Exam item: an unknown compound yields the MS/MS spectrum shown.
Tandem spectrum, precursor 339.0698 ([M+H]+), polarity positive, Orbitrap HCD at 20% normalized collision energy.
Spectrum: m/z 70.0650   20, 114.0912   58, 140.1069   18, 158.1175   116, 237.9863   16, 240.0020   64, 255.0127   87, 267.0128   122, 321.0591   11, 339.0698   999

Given [M+H]+, one obtains M = 339.0698 - 1.0073 = 338.0625 Da.
The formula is C15H19BrN2O2 (-1.4 ppm, RDBE 7).
Explained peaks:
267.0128 C11H12BrN2O+, loss of C4H8O
255.0127 C10H12BrN2O+, loss of C5H8O
240.0020 C10H11BrNO+, loss of C5H9NO
114.0912 C6H12NO+, loss of C9H8BrNO
Parts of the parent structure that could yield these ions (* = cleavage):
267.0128 *C(*)N1CC(NC(=O)c2cccc(Br)c2)C1
255.0127 *N1CC(NC(=O)c2cccc(Br)c2)C1
240.0020 *CC(C*)NC(=O)c1cccc(Br)c1
Best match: O=C(NC1CN(C2CCOCC2)C1)c1cccc(Br)c1 [C15H19BrN2O2]
